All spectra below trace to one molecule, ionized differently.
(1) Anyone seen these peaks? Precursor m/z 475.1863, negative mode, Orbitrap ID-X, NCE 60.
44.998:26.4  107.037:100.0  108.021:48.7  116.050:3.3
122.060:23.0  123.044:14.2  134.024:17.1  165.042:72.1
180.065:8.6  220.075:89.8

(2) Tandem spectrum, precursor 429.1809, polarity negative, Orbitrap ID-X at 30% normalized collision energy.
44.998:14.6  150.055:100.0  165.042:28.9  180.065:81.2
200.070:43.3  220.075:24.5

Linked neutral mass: 430.1881 from 475.1863 as [M+HCOO]-, 430.1882 from 429.1809 as [M-H]-
So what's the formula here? C26H26N2O4. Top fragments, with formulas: from the [M-H]- precursor, 220.075 C15H10NO-, 200.070 C12H10NO2-, 180.065 C9H10NO3-, 165.042 C8H7NO3-, 150.055 C8H8NO2-. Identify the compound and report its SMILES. COc1ccc(OCC(=O)NCC(c2ccc(OC)cc2)c2c[nH]c3ccccc23)cc1.
